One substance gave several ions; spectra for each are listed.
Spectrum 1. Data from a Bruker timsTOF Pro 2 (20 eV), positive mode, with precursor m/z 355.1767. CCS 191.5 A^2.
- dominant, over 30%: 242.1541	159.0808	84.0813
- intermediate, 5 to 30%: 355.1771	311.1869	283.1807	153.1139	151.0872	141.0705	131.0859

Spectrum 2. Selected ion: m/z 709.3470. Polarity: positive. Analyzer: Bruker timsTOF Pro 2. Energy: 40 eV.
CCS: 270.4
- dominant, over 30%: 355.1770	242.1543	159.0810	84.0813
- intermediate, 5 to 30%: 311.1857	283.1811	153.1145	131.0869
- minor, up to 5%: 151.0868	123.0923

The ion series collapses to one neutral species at 354.1694 from 355.1767 as [M+H]+; 354.1699 from 709.3470 as [2M+H]+.
formula: C19H22N4O3
fragments: from the [2M+H]+ precursor, 355.1770 C19H23N4O3+, 242.1543 C16H20NO+, 159.0810 C11H11O+, 153.1145 C7H13N4+, 84.0813 C5H10N+
smiles: Cc1cccc(C2CC2C(=O)N2CCCC(n3cc(C(=O)O)nn3)C2)c1
